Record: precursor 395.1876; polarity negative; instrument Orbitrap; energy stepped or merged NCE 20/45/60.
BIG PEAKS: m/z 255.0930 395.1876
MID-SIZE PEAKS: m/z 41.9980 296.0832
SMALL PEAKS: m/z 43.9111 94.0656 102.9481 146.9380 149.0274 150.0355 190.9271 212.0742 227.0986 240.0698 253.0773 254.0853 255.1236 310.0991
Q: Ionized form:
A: [M-H]-
Q: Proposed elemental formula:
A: C22H25FN4O2
Q: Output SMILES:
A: Cc1[nH]c(C=C2C(=O)Nc3ccc(F)cc32)c(C)c1C(=O)NCCN1CCCC1
Q: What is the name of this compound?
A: Toceranib
